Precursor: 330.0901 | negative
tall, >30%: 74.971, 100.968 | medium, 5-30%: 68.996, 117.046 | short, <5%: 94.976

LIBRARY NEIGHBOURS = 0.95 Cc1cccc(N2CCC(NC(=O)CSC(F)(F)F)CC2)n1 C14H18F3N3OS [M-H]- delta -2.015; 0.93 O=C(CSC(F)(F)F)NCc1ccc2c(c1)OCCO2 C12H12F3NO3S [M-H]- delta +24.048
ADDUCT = [M-H]-
FORMULA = C14H16F3N3OS
PRECURSOR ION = C14H15F3N3OS-
FRAGMENTS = 117.046 C7H5N2-, 100.968 CF3S-, 74.971 C2FS-, 68.996 CF3-
NAME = N-{[1-(propan-2-yl)-1H-1,3-benzodiazol-2-yl]methyl}-2-[(trifluoromethyl)sulfanyl]acetamide
SMILES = c1cccc2nc(CNC(=O)CSC(F)(F)F)n(C(C)C)c12
INSTRUMENT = Bruker timsTOF Pro 2
COLLISION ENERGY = 60 eV
CCS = 172.7
